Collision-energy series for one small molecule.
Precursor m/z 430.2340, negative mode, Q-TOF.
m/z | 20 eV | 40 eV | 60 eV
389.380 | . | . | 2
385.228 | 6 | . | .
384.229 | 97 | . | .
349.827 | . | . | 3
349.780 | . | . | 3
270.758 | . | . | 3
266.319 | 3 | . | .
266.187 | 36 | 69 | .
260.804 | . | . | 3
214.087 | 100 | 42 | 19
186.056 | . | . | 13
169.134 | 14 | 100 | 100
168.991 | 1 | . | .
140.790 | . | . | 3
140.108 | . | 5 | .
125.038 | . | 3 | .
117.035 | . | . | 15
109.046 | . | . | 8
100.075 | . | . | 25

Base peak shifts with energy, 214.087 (C13H12NO2-) first, then 169.134 (C9H17N2O-) at the top of the ramp.
1. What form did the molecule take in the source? [M+HCOO]-
2. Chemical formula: C22H31N3O3
3. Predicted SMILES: C1(C(=O)NCCC)CCCN(C(=O)C2CCCN2C(=O)Cc2ccccc2)C1
